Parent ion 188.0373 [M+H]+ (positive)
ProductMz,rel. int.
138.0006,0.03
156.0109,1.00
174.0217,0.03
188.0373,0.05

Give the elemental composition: C7H9NO3S
Can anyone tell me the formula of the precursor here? C7H10NO3S+
Interpreted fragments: 156.0109 C6H6NO2S+
Propose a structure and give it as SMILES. COC(C)c1nc(C(=O)O)cs1
Instrument: Orbitrap ID-X
Energy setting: NCE 20%
